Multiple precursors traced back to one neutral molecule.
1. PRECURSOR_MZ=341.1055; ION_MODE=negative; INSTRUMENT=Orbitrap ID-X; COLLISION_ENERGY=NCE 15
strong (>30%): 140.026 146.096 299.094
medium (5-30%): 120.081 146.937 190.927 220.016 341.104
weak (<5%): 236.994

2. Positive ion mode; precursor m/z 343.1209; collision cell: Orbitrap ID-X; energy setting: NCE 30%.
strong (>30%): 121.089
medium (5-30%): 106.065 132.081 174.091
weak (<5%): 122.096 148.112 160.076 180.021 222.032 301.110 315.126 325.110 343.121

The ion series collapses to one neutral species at 342.1128 from 341.1055 as [M-H]-; 342.1136 from 343.1209 as [M+H]+.
What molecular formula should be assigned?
C19H19ClN2O2
Annotate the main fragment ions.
from the [M+H]+ precursor, 174.091 C11H12NO+; 148.112 C10H14N+; 132.081 C9H10N+; 121.089 C8H11N+; 106.065 C7H8N+
Deduced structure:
CCc1ccc(NC2CC(=O)N(c3ccc(Cl)cc3C)C2=O)cc1
